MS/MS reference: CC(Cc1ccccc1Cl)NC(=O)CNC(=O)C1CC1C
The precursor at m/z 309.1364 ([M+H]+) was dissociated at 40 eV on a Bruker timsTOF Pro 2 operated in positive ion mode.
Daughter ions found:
83.050 [41]
112.077 [4]
125.016 [100]
153.047 [17]
170.074 [6]
